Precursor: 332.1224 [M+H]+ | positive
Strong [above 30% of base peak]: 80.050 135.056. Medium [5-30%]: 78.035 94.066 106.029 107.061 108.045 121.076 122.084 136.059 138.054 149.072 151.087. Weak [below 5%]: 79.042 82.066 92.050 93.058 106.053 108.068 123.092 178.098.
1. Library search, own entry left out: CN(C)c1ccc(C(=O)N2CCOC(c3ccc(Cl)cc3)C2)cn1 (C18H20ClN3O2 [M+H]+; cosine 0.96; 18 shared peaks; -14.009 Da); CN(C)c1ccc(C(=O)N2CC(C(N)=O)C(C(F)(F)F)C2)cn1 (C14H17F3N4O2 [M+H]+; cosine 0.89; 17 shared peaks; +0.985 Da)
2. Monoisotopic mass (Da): 331.1144
3. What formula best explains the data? C14H16F3N3O3
4. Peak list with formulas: 151.087 C8H11N2O+; 138.054 C5H7F3N+; 123.092 C7H11N2+; 121.076 C7H9N2+; 106.029 C6H4NO+
5. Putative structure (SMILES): CN(C)c1ccc(C(=O)N2CC(C(=O)O)C(C(F)(F)F)C2)cn1
6. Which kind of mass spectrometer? Bruker timsTOF Pro 2
7. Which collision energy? 60 eV
8. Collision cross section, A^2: 174.8
